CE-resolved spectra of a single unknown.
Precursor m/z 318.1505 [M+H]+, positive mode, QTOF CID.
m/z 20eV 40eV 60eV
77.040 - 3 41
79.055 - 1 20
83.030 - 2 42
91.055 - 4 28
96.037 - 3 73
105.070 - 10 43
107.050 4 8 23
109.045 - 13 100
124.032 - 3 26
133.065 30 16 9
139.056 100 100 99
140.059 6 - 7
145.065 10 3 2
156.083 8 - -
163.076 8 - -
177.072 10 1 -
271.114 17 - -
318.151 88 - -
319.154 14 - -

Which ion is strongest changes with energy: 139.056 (C8H8FO+) at the low end, 109.045 (C7H6F+) at the high end.
Major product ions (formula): 271.114 C17H16FO2+; 139.056 C8H8FO+; 124.032 C7H5FO+; 109.045 C7H6F+; 105.070 C8H9+; 96.037 C6H5F+; 83.030 C5H4F+
Based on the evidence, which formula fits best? C18H20FNO3
Proposed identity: (3-{[(2-fluoro-3-methoxyphenyl)methyl]amino}-3,4-dihydro-2H-1-benzopyran-3-yl)methanol
Predicted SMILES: COc1cccc(CNC2(CO)COc3ccccc3C2)c1F
